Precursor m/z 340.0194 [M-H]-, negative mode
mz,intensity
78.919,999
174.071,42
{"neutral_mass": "341.0263", "formula": "C14H16BrNO4", "precursor_ion": "C14H15BrNO4-", "fragments": "78.919 Br-", "groups": "carboxylic acid, amide, benzene ring, aryl bromide", "smiles": "CC1(C)CN(C(=O)COCC(=O)O)c2ccc(Br)cc21", "name": "2-[2-(5-bromo-3,3-dimethyl-2,3-dihydro-1H-indol-1-yl)-2-oxoethoxy]acetic acid", "instrument": "Bruker timsTOF Pro 2", "collision_energy": "60 eV", "ccs": "173.8"}
